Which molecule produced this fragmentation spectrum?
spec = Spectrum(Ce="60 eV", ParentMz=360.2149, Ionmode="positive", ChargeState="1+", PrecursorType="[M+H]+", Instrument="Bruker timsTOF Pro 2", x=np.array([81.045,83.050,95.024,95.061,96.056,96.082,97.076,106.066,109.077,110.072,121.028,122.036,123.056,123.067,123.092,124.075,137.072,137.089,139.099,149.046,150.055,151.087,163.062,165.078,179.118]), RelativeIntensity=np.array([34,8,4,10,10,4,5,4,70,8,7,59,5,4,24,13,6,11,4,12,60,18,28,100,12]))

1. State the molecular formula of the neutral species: C17H25N7O2
2. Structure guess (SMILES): n1cc(NC(=O)NC2CCCOC2c2cnn(CC)c2)cnc1N(C)C
